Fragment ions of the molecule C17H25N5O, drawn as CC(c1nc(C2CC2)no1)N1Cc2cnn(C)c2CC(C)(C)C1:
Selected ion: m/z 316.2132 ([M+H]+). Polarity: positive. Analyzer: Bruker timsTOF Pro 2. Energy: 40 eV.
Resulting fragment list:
above 30% of base peak: 109.0765 [C6H9N2+] / 206.1659 [C12H20N3+]
5-30%: 110.0970 [C7H12N+] / 149.1080 [C9H13N2+] / 163.1240 [C10H15N2+] / 177.1395 [C11H17N2+]
below 5%: 96.0812 [C6H10N+] / 123.0925 [C7H11N2+] / 165.1395 [C10H17N2+]
CCS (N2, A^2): 176.6
